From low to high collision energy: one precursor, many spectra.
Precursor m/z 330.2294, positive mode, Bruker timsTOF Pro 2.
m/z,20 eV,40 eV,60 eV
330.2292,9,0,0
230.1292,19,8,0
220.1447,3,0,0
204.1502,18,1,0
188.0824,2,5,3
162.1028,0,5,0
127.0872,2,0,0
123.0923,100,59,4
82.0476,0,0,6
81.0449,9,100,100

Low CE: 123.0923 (C7H11N2+) most intense. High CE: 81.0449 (C4H5N2+) most intense.
Precursor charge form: [M+H]+. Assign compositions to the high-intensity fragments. 230.1292 C13H16N3O+, 204.1502 C12H18N3+, 123.0923 C7H11N2+, 81.0449 C4H5N2+. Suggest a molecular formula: C18H27N5O. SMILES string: CC(C)n1cc(CN2CCCN(C(=O)c3cccn3C)CC2)cn1. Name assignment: 1-(1-methyl-1H-pyrrole-2-carbonyl)-4-{[1-(propan-2-yl)-1H-pyrazol-4-yl]methyl}-1,4-diazepane.
